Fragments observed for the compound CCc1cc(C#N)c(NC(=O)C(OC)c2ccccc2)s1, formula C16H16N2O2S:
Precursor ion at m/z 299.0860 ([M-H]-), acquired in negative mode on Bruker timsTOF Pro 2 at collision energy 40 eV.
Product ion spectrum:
strong, over 30%:
117.0455, 135.0017 [C6H3N2S-], 150.0255 [C7H6N2S-]
medium, 5 to 30%:
101.0148, 116.0371, 124.0219 [C6H6NS-], 299.0893
weak, up to 5%:
74.0040, 115.0288
